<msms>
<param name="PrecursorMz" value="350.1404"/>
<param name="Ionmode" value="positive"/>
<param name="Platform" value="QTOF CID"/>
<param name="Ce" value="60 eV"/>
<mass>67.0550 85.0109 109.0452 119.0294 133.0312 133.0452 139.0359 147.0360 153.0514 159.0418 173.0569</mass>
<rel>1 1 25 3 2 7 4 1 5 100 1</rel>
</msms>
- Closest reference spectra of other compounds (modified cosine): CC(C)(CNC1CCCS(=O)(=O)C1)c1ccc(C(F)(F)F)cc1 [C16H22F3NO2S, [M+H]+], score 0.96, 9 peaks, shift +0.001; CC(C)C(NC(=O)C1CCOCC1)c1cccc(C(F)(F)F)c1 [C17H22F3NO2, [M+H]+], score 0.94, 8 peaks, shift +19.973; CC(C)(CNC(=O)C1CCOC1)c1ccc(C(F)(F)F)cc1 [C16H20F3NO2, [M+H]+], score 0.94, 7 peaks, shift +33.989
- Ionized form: [M+H]+
- Which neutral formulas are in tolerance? C18H20FNO5 (+1.6 ppm), C16H22F3NO2S (+2.3 ppm), C10H19N7O7 (-4.2 ppm), C22H20FNS (+8.8 ppm); 69 CHNOPSFCl formulas within 10 ppm
- Write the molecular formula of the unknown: C16H22F3NO2S
- What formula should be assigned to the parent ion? C16H23F3NO2S+
- Formula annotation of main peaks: 153.0514 C9H7F2+, 109.0452 C7H6F+
- Assign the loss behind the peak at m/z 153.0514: C7H16FNO2S
- Inferred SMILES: c1cc(C(F)(F)F)cc(C(C)(C)CNC2CCCS(=O)(=O)C2)c1
